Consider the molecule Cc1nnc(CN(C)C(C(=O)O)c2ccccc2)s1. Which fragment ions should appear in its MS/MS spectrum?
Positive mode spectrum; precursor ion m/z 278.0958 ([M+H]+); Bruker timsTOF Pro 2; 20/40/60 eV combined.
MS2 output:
+++ (> 30 %) at m/z 178.087 [C10H12NO2+]	135.045 [C8H7O2+]	79.055 [C6H7+].
++ (5–30 %) at m/z 107.050 [C7H7O+]	77.040 [C6H5+].
+ (≤ 5 %) at m/z 232.091 [C12H14N3S+]	150.092 [C9H12NO+]	101.018 [C3H5N2S+].
